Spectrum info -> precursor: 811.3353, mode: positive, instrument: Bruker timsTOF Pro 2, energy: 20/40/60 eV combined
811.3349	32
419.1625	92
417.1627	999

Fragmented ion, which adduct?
[2M+Na]+
Top-ranked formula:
C20H27FN2O3S
